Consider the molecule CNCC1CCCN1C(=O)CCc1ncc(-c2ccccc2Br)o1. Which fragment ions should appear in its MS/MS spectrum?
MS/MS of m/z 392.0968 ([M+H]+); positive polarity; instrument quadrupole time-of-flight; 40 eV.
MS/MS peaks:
strong (>30%): 138.0922 [C8H12NO+]
medium (5-30%): 84.0811 [C5H10N+] 151.1238 [C9H15N2+] 180.9655 235.9716 [C10H7BrNO+] 277.9823 [C12H9BrNO2+] 361.0557 [C17H18BrN2O2+] 374.0881 [C18H21BrN3O+]
weak (<5%): 171.0688 [C11H9NO+]
CCS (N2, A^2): 181.9
